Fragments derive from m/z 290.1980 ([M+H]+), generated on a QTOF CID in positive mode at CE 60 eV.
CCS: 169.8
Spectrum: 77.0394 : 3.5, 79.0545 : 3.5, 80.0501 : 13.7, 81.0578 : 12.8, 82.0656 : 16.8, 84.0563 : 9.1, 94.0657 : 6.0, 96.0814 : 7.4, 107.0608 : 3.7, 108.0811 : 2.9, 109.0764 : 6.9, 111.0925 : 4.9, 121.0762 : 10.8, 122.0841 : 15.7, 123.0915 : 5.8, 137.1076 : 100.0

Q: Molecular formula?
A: C15H23N5O
Q: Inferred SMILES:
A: Cc1nn(C)c(C)c1C(C)C(=O)Nc1ccnn1C(C)C
Q: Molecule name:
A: N-[1-(propan-2-yl)-1H-pyrazol-5-yl]-2-(1,3,5-trimethyl-1H-pyrazol-4-yl)propanamide
